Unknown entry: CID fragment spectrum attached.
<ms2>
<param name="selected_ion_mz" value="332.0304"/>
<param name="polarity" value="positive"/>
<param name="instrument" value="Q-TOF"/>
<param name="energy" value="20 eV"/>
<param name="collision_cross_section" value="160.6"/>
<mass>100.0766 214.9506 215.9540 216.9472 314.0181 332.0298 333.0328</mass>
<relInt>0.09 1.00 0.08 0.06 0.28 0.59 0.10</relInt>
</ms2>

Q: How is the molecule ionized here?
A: [M+H]+
Q: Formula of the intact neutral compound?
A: C13H15BrFNO3
Q: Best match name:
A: (3R,5S)-1-(3-bromo-6-fluoro-2-methylbenzoyl)piperidine-3,5-diol
Q: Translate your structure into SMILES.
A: Cc1c(Br)ccc(F)c1C(=O)N1CC(O)CC(O)C1
